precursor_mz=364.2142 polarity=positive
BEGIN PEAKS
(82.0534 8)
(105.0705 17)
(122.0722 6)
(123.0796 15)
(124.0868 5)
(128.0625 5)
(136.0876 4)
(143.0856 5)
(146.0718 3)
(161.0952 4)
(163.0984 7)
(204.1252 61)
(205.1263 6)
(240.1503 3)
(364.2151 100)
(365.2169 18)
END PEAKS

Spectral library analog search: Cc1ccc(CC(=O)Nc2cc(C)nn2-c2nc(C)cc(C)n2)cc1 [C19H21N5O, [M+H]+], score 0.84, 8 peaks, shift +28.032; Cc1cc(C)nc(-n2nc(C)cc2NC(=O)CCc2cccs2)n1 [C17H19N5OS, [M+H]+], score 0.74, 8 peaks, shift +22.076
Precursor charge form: [M+H]+
Determine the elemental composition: C21H25N5O
Fragment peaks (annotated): 204.1252 C10H14N5+, 161.0952 C11H13O+, 143.0856 C11H11+, 136.0876 C7H10N3+, 128.0625 C10H8+, 122.0722 C6H8N3+, 105.0705 C8H9+, 82.0534 C4H6N2+
Assigned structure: c1c(C)nn(-c2cc(C)nc(C)n2)c1NC(=O)CCCc1ccc(C)cc1
Instrument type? Bruker timsTOF Pro 2
Energy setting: stepped 20/40/60 eV
CCS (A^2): 187.3
